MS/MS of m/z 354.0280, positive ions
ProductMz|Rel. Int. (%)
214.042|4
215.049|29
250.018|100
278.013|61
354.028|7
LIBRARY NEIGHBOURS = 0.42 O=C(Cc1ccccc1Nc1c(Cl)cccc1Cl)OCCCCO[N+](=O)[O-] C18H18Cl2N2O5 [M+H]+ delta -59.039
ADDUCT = [M+H]+
FORMULA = C16H13Cl2NO4
FRAGMENTS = 278.013 C14H10Cl2NO+, 250.018 C13H10Cl2N+, 214.042 C13H9ClN+
CLASS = Benzene and substituted derivatives / Halobenzenes
NAME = Aceclofenac
SMILES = O=C(O)COC(=O)Cc1ccccc1Nc1c(Cl)cccc1Cl
INSTRUMENT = Orbitrap ID-X
COLLISION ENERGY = NCE 15%
